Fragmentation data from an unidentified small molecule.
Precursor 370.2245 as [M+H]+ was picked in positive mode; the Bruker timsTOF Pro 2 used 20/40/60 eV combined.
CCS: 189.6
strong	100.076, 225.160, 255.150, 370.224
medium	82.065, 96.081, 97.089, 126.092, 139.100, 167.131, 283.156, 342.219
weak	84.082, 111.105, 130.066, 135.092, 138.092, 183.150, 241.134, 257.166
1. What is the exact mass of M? 369.2165
2. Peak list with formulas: 225.160 C12H21N2O2+; 126.092 C7H12NO+; 100.076 C5H10NO+
3. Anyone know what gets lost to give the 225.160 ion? C8H7N3
4. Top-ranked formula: C20H27N5O2
5. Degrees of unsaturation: 10
6. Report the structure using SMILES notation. O=C(Cn1cc(-c2ccccc2)nn1)N1CCCCC1CN1CCOCC1
